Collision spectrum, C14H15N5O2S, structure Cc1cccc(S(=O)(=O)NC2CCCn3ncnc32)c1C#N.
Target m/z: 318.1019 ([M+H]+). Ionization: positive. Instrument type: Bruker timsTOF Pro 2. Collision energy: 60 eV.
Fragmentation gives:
68.050:21 78.034:10 89.039:18 95.061:8 109.051:5 116.050:15 120.057:7 122.072:100
Collision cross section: 165.7
